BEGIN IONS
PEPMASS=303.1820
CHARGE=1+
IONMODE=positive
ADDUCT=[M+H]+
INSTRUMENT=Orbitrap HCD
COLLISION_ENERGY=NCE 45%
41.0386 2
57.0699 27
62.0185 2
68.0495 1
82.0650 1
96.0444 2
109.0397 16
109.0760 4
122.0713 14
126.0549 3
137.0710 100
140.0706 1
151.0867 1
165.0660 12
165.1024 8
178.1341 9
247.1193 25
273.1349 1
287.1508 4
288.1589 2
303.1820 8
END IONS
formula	C16H22N4O2
smiles	COc1ccc(N(C)C(=O)c2cc(C(C)(C)C)nn2C)cn1
